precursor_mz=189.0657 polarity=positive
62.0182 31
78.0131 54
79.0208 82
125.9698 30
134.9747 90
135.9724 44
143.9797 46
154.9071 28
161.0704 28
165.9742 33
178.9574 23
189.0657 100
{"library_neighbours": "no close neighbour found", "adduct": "[M+H-H2O]+", "formula": "C10H10N2O3", "precursor_ion": "C10H9N2O2+", "smiles": "CC1(C(=O)O)CC(=O)N=C2C=CC=CN21", "instrument": "Orbitrap ID-X", "collision_energy": "NCE 20"}
